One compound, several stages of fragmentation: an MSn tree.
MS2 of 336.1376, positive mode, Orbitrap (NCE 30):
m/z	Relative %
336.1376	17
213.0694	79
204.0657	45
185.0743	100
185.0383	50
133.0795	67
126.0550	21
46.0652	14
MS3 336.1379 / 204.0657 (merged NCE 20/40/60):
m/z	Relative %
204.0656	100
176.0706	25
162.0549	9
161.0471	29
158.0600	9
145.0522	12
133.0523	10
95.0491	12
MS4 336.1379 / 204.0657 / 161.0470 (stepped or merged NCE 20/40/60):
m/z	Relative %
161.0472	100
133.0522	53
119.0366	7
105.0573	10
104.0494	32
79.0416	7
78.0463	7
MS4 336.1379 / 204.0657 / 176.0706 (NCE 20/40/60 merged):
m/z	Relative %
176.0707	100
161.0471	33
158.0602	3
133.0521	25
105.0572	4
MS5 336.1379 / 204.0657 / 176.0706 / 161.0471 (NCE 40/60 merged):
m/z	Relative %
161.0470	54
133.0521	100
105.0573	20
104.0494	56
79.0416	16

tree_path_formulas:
C16H22N3O3S+, minus C5H12N2S gives C11H10NO3+, minus C2H3O gives C9H7NO2+
C16H22N3O3S+, minus C5H12N2S gives C11H10NO3+, minus CO gives C10H10NO2+, minus CH3 gives C9H7NO2+
adduct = [M+H]+
formula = C16H21N3O3S
name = 3-ethyl-2-(ethylimino)-N-(2-methoxyphenyl)-4-oxo-1,3-thiazinane-6-carboxamide
smiles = CCN=C1SC(C(=O)Nc2ccccc2OC)CC(=O)N1CC
